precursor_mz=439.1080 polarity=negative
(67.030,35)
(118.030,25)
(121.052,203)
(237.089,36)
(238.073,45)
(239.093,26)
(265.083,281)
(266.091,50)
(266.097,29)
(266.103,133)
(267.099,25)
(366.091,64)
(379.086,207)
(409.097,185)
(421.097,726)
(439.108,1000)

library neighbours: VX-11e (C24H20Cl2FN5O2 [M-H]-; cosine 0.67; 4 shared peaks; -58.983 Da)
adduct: [M-H]-
formula: C21H18ClFN6O2
fragments: 421.097 C21H15ClFN6O-, 409.097 C20H15ClFN6O-, 379.086 C19H13ClFN6-, 266.103 C14H12N5O-, 265.083 C13H9N6O-
neutral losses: H2O (water) to 421.097, CH2O (formaldehyde) to 409.097
name: Ravoxertinib
smiles: Cn1nccc1Nc1nccc(-c2ccn(C(CO)c3ccc(Cl)c(F)c3)c(=O)c2)n1
instrument: Orbitrap ID-X, MSn scans merged into one pseudo-MS2
collision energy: stepped or merged NCE 20/30/40/60
